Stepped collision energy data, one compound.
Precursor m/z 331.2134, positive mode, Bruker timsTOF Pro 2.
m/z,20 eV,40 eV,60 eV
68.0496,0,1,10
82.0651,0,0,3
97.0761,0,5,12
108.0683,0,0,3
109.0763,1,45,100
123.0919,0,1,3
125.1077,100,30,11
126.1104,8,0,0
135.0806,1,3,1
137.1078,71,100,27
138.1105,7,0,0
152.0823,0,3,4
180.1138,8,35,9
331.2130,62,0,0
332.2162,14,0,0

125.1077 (C7H13N2+) is most intense at low collision energy but is overtaken by 109.0763 (C6H9N2+) at high collision energy.
- Adduct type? [M+H]+
- Exercise: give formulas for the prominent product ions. 180.1138 C9H14N3O+; 137.1078 C8H13N2+; 125.1077 C7H13N2+; 109.0763 C6H9N2+; 97.0761 C5H9N2+
- Elemental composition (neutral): C18H26N4O2
- Enter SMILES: CCn1nc(C)c(CNC(=O)NCCc2ccccc2OC)c1C
